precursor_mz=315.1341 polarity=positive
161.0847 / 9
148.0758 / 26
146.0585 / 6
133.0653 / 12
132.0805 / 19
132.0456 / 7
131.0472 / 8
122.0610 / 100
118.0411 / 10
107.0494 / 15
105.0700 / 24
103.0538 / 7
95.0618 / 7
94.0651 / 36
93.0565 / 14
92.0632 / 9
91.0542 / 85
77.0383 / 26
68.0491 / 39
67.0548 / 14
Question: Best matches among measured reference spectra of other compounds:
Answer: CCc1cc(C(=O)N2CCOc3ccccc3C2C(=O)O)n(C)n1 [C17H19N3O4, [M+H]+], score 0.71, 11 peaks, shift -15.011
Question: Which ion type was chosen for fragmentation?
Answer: [M+H]+
Question: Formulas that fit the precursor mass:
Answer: C17H18N2O4 (+0.5 ppm), C11H24Cl2N4O2 (-2.6 ppm), C14H19FN2O5 (-3.1 ppm), C10H23FN4O2S2 (+6.9 ppm), C9H23ClN6O2S (-7.5 ppm); 50 CHNOPSFCl formulas within 10 ppm
Question: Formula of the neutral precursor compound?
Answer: C17H18N2O4
Question: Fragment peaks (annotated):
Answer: 122.0610 C7H8NO+, 91.0542 C7H7+, 68.0491 C4H6N+
Question: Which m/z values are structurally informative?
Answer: 91.0542 = benzyl/tropylium, 77.0383 = phenyl
Question: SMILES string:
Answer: O=C(O)C1c2ccccc2OCCN1Cc1cc(C2CC2)no1
Question: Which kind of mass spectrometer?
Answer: Bruker timsTOF Pro 2
Question: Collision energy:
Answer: 60 eV
Question: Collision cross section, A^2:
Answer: 172.7
